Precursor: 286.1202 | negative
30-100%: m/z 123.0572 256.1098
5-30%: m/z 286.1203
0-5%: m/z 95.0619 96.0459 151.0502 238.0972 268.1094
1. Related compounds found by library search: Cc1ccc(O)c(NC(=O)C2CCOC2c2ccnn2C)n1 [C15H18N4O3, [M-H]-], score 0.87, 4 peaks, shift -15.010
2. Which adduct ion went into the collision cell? [M-H]-
3. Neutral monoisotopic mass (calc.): 287.1270
4. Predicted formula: C15H17N3O3
5. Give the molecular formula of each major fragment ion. 268.1094 C15H14N3O2-; 256.1098 C14H14N3O2-; 123.0572 C6H7N2O-
6. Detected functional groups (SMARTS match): amide; alcohol; benzene ring
7. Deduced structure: c1(C(CO)NC(=O)c2nc(C)c(C)[nH]c2=O)ccccc1
8. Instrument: Bruker timsTOF Pro 2
9. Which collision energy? stepped 20/40/60 eV
10. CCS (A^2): 173.2
